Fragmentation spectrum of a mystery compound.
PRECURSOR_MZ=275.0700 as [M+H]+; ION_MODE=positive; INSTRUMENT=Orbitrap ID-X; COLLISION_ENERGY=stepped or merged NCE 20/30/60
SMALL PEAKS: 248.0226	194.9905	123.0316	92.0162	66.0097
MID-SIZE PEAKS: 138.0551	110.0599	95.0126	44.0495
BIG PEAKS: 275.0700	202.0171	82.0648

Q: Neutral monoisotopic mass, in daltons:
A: 274.0623
Q: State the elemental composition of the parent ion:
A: C10H15N2O5S+
Q: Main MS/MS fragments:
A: 202.0171 C7H8NO4S+, 138.0551 C7H8NO2+, 44.0495 C2H6N+
Q: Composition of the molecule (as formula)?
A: C10H14N2O5S
Q: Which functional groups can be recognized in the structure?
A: amide, alcohol, sulfonamide, furan
Q: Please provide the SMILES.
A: CN(C)S(=O)(=O)c1ccc(C(=O)N2CC(O)C2)o1
